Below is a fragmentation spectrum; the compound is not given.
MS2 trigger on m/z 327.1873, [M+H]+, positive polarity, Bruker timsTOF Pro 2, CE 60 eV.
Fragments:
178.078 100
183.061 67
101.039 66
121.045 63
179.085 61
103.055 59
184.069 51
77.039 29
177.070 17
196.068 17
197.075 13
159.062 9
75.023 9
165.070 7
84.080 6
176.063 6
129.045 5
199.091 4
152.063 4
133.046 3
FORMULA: C20H23FN2O
GROUPS: amide; secondary amine; benzene ring; aryl fluoride
NAME: 2-[(cyclopropylmethyl)amino]-N-[1-(2-fluorophenyl)-2-phenylethyl]acetamide
SMILES: O=C(CNCC1CC1)NC(Cc1ccccc1)c1ccccc1F
